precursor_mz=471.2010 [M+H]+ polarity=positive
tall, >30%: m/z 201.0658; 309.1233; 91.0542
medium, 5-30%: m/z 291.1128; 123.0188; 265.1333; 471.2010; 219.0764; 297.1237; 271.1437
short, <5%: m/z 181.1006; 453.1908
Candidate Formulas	C22H34F4O2S2 (+0.2 ppm), C25H28F2N4OS (-3.1 ppm), C27H26N4O4 (-3.6 ppm), C13H34ClF2N8O2PS (+3.7 ppm); 125 CHNOPSFCl formulas within 5 ppm
Formula	C27H26N4O4
Fragments	453.1908 C27H25N4O3+; 291.1128 C18H15N2O2+; 265.1333 C17H17N2O+; 201.0658 C11H9N2O2+; 91.0542 C7H7+
Diagnostic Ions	91.0542 = benzyl/tropylium
Smiles	COc1ccc(NC(C)=O)cc1NC(=O)c1cn(Cc2ccccc2)nc1OCc1ccccc1
Instrument	Orbitrap ID-X
Collision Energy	20% (normalized)
